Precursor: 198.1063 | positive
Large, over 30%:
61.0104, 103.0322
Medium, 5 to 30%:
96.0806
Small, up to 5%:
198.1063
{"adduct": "[M+H]+", "neutral_mass": "197.0987", "formula": "C9H15N3S", "fragments": "103.0322 C3H7N2S+; 96.0806 C6H10N+", "smiles": "C#CC(C)(C)N1CN=C(SC)NC1", "instrument": "Orbitrap ID-X", "collision_energy": "20% (normalized)"}
